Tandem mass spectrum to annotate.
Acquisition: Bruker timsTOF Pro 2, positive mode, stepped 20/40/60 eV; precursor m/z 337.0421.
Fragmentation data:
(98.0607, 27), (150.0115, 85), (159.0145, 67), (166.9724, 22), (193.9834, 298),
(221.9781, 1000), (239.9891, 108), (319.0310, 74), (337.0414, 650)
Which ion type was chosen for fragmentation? [M+H]+
What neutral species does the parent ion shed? H2O (water) to 319.0310
Top-ranked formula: C15H13ClN2O3S
Determine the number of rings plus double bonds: 10
Detected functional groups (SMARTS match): carboxylic acid; amide; benzene ring; pyrrolidine; thiazole; aryl chloride
Best-matching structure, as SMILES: c1ccc(-c2nc(C(=O)N3CCC(C(=O)O)C3)cs2)cc1Cl
Which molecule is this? 1-[2-(3-chlorophenyl)-1,3-thiazole-4-carbonyl]pyrrolidine-3-carboxylic acid
